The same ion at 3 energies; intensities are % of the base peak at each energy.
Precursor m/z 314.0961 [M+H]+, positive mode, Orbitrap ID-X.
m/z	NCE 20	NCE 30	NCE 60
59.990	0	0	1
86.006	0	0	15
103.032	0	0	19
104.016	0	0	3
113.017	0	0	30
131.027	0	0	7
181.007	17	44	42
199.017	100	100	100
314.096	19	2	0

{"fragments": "181.007 C7H5N2O2S+, 113.017 C4H5N2S+", "formula": "C16H15N3O2S", "smiles": "CC1Cc2ccccc2N1C(=O)c1cnc2n(c1=O)CCS2"}
